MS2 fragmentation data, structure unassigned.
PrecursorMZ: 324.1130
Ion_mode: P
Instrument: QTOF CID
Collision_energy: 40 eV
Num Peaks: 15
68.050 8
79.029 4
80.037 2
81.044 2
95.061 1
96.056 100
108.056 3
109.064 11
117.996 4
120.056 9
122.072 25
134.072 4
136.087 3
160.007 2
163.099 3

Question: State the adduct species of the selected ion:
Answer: [M+H]+
Question: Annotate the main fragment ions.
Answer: 122.072 C6H8N3+, 120.056 C6H6N3+, 96.056 C4H6N3+
Question: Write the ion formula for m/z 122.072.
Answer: C6H8N3+
Question: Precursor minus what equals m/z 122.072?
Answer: C7H10N2O3S
Question: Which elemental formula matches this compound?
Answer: C13H17N5O3S
Question: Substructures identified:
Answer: aniline nitrogen, sulfonamide, piperazine, pyrimidine
Question: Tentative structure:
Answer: Cc1noc(C)c1S(=O)(=O)N1CCN(c2ncccn2)CC1
Question: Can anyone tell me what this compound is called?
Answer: 2-{4-[(3,5-dimethyl-1,2-oxazol-4-yl)sulfonyl]piperazin-1-yl}pyrimidine
